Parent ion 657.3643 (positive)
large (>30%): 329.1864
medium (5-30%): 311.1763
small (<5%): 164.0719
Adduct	[2M+H]+
Formula	C19H24N2O3
Smiles	CC(C)c1cc(C(=O)N(C)CC(O)Cc2ccccc2)cc(O)n1
Instrument	Bruker timsTOF Pro 2
Collision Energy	40 eV
Ccs	251.3
